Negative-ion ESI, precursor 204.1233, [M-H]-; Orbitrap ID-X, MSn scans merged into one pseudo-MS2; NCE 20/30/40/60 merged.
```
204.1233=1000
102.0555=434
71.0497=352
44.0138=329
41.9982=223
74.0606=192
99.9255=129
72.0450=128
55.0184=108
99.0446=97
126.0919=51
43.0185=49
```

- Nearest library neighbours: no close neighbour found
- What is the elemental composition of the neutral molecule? C9H19NO4
- SMILES: CC(C)(CO)C(O)C(=O)NCCCO
